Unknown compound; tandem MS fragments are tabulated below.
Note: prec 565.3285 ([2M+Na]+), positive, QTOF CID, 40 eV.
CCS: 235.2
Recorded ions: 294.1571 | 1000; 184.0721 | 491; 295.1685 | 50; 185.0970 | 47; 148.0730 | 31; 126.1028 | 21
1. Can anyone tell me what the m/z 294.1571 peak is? C16H21N3NaO+
2. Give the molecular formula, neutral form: C16H21N3O
3. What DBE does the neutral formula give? 8
4. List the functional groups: amide; benzene ring; pyrazole
5. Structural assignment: Cc1ccc(NC(=O)CCn2nc(C)c(C)c2C)cc1
